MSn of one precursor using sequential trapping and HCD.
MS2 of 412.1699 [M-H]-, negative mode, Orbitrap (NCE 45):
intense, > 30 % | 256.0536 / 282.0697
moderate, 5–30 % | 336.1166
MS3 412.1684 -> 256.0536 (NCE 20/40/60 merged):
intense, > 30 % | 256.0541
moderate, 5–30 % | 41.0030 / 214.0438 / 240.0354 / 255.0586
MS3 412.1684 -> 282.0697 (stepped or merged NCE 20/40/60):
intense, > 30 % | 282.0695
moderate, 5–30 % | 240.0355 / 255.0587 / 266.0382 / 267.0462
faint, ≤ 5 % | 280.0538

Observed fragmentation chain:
C22H26N3O3S- -(C9H16O2)-> C13H10N3OS-
C22H26N3O3S- -(C7H14O2)-> C15H12N3OS-
formula: C22H27N3O3S
smiles: COCCOC1CCC(Nc2cc(=O)n(C)c3ccc(-c4cncs4)cc23)CC1
name: CD38 inhibitor 1
